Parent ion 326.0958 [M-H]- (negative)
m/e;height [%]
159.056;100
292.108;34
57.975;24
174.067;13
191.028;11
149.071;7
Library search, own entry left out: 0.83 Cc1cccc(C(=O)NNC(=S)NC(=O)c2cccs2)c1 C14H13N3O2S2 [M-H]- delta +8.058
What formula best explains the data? C17H17N3O2S
Which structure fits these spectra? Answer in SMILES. Cc1cccc(C(=O)NC(=S)NNC(=O)Cc2ccccc2)c1
Instrument: Orbitrap ID-X
Energy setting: NCE 30%
